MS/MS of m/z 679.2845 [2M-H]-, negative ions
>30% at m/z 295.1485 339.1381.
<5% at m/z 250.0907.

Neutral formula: C16H24N2O4S
Assigned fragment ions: 339.1381 C16H23N2O4S-; 295.1485 C15H23N2O2S-; 250.0907 C13H16NO2S-
Functional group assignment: carboxylic acid; tertiary amine; sulfonamide; benzene ring; piperidine
Give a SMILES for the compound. Cc1ccc(S(=O)(=O)N2CC(C(=O)O)CC(N(C)C)C2)cc1C
Identify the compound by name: 5-(dimethylamino)-1-(3,4-dimethylbenzenesulfonyl)piperidine-3-carboxylic acid
Which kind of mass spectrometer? Bruker timsTOF Pro 2
Which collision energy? 40 eV
Collision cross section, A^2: 245.8
